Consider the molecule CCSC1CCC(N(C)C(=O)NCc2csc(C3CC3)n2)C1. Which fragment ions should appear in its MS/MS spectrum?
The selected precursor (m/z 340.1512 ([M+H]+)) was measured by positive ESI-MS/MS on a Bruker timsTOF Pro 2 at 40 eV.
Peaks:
short at m/z 98.0970 / 127.0579.
medium at m/z 129.0739 / 160.1164 / 181.0437.
tall at m/z 138.0377.
